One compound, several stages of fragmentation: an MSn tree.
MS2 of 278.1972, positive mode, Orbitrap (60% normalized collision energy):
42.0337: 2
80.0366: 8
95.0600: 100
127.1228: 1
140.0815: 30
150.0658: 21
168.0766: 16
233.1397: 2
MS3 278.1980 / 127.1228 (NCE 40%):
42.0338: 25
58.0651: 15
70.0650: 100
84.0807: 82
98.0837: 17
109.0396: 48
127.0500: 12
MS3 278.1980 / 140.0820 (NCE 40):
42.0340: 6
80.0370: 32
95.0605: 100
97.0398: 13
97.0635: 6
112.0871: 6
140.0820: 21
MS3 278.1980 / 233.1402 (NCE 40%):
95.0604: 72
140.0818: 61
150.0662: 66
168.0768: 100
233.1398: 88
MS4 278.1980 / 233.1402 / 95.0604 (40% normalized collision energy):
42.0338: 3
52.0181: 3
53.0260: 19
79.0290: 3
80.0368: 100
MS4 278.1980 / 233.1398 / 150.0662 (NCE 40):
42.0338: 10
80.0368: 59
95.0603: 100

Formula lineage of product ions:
C14H24N5O+, minus C7H9N3O gives C7H15N2+
C14H24N5O+, minus C2H7N gives C12H17N4O+, minus C7H10N2O gives C5H7N2+
C14H24N5O+, minus C2H7N gives C12H17N4O+, minus C5H9N gives C7H8N3O+
ADDUCT	[M+H]+
FORMULA	C14H23N5O
NAME	5-[3-(dimethylamino)piperidine-1-carbonyl]-N,N-dimethylpyrazin-2-amine
SMILES	C1(N(C)C)CCCN(C(=O)c2cnc(N(C)C)cn2)C1
